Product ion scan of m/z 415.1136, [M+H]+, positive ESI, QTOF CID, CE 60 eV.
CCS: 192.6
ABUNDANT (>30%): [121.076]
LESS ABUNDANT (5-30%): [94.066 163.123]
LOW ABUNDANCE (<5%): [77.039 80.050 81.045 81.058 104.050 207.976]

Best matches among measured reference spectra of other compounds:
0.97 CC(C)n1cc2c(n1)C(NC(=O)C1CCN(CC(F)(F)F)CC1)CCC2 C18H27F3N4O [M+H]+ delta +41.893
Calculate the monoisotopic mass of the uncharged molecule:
414.1055
Determine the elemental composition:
C20H23BrN4O
Fragmentation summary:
163.123 C10H15N2+, 121.076 C7H9N2+, 94.066 C6H8N+
Give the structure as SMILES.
C1CCC(NC(=O)Cc2c[nH]c3cc(Br)ccc23)c2nn(C(C)C)cc21
